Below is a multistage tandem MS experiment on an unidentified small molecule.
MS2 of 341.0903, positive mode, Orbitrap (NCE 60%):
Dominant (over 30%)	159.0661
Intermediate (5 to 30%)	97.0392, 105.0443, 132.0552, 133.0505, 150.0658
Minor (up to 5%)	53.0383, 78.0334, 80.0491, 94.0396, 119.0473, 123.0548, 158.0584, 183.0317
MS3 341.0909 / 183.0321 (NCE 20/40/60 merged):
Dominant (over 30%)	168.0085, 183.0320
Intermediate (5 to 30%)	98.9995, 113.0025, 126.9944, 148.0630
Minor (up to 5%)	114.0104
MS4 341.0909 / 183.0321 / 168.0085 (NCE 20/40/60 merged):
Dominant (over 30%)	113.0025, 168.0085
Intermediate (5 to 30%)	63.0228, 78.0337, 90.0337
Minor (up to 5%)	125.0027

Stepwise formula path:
C16H14ClN6O+, minus C8H6N4 gives C8H8ClN2O+, minus CH3 gives C7H5ClN2O+
- Name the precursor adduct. [M+H]+
- Identify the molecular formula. C16H13ClN6O
- Candidate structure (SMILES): CN(c1nc2cc(Cl)ccc2o1)C1CN(c2nccnc2C#N)C1
